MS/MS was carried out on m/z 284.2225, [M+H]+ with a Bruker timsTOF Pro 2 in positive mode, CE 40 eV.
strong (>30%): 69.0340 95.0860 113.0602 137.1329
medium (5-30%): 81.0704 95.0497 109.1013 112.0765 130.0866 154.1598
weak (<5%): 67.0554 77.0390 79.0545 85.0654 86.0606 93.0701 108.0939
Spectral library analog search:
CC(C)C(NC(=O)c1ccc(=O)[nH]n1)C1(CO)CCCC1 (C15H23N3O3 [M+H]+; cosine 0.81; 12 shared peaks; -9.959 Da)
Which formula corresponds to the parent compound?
C16H29NO3
Ion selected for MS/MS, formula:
C16H30NO3+
Detected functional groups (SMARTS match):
amide; alcohol
Canonical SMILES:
O=C(NC1(CO)CC(C)CC(C)(C)C1)C1CCOC1C
